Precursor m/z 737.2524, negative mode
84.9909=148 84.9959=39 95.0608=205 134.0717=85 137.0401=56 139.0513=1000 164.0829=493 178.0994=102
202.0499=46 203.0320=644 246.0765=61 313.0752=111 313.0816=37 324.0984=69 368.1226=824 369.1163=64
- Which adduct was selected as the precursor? [2M-H]-
- Empirical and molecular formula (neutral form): C17H18F3N3O3
- Which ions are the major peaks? 368.1226 C17H17F3N3O3-; 164.0829 C8H10N3O-; 134.0717 C7H8N3-; 95.0608 C5H7N2-; 84.9909 CF3O-
- Can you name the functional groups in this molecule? amide, benzene ring, morpholine, imidazole, trifluoromethyl
- Tentative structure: CCc1nc[nH]c1C(=O)N1CCOC(c2cccc(OC(F)(F)F)c2)C1
- MS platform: Bruker timsTOF Pro 2
- Collision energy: 60 eV
- Collision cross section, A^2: 265.1
